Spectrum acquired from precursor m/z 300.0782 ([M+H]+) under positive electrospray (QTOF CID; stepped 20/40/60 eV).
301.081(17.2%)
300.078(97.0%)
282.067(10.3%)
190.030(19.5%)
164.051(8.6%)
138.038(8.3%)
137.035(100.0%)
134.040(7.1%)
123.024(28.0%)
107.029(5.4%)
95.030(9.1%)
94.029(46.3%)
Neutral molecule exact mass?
299.0706
Deduce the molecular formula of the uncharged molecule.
C15H10FN3O3
Which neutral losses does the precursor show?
H2O (water) to 282.067
Detected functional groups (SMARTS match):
amide; benzene ring; pyridine; aryl fluoride
Compound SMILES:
O=C(Nc1ncccc1O)c1cc(-c2ccccc2F)on1
